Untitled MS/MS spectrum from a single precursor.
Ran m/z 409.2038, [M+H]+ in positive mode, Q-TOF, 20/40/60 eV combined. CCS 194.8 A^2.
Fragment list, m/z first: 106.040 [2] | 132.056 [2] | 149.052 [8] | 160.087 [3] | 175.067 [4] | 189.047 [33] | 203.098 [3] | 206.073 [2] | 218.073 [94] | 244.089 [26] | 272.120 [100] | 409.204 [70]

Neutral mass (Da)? 408.1962
Assign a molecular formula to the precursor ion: C23H26FN4O2+
MS2 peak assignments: 272.120 C15H15FN3O+, 244.089 C13H11FN3O+, 218.073 C11H9FN3O+, 189.047 C10H6FN2O+
What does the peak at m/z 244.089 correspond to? C13H11FN3O+
What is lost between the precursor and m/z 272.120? C8H11NO
Neutral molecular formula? C23H25FN4O2
Functional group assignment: secondary amine; aniline nitrogen; benzene ring; piperidine; pyrimidine; aryl fluoride
Deduced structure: Fc1ccc(Oc2ccnc(N3CCC(NCCOc4ccccc4)CC3)n2)cc1
